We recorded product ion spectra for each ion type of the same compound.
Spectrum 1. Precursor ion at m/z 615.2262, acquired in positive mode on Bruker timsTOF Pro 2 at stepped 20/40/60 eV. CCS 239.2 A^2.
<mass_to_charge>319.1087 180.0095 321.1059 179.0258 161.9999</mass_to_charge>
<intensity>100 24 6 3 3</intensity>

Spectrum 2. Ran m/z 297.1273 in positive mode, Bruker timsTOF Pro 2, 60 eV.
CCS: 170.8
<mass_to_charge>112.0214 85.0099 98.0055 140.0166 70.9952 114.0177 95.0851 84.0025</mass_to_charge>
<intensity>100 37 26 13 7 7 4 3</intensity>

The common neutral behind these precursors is 296.1185 from 615.2262 as [2M+Na]+, 296.1200 from 297.1273 as [M+H]+.
Q: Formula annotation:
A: C14H20N2O3S
Q: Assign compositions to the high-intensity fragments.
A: from the [2M+Na]+ precursor, 319.1087 C14H20N2NaO3S+, 179.0258 C6H8N2NaOS+
Q: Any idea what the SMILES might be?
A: CC1CCC(NC(=O)CCc2cscn2)(C(=O)O)CC1
